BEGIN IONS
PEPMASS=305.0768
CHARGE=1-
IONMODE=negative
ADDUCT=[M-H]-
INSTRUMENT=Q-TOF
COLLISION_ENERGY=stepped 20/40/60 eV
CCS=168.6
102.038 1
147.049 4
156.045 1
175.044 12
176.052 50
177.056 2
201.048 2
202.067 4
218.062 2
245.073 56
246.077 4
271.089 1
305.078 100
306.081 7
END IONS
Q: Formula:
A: C15H15FN2O2S
Q: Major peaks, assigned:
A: 245.073 C13H10FN2O2-; 176.052 C10H7FNO-; 175.044 C10H6FNO-
Q: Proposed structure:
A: Cc1cc(F)cc2c(=O)c(C(=O)N3CCSCC3)c[nH]c12
